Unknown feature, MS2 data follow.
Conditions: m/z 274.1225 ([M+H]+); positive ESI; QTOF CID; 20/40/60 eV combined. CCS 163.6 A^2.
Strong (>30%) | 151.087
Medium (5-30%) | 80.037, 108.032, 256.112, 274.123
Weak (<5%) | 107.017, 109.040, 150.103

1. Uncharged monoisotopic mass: 273.1147
2. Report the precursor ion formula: C11H20N3O3S+
3. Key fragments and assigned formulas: 256.112 C11H18N3O2S+, 151.087 C8H11N2O+, 108.032 C5H4N2O+, 80.037 C4H4N2+
4. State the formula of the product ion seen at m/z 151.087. C8H11N2O+
5. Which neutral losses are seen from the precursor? H2O (water) to 256.112
6. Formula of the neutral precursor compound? C11H19N3O3S
7. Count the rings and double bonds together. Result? 4
8. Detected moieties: amide; sulfone; pyrazole
9. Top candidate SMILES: CC(C)Cc1cc(C(=O)NCCS(C)(=O)=O)[nH]n1
10. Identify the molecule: N-(2-methanesulfonylethyl)-3-(2-methylpropyl)-1H-pyrazole-5-carboxamide
